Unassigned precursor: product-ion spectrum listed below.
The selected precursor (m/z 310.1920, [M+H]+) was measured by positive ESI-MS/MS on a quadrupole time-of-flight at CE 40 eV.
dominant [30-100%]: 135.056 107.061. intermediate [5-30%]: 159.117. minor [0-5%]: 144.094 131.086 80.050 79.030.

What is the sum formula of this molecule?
C19H23N3O
Suggested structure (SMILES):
Cc1ccc(C)c(C2CCCN2C(=O)CCc2cnccn2)c1
